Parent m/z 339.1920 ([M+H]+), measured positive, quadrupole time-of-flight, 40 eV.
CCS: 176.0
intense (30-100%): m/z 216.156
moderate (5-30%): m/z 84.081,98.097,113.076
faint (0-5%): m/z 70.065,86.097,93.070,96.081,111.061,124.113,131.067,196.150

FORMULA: C15H28F2N2O2S
SMILES: CCS(=O)(=O)N(C)C1CCN(CC2CCC(F)(F)CC2)CC1
